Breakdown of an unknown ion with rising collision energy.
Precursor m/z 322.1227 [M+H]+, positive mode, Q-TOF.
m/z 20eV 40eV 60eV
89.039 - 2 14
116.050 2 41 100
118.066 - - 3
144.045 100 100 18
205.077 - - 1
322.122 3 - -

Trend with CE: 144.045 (C9H6NO+) dominant early, 116.050 (C8H6N+) dominant late.
- Composition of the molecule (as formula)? C15H19N3O3S
- Name: 5-[4-(ethanesulfonyl)piperazine-1-carbonyl]-1H-indole
- Top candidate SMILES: c1cc2[nH]ccc2cc1C(=O)N1CCN(S(=O)(=O)CC)CC1
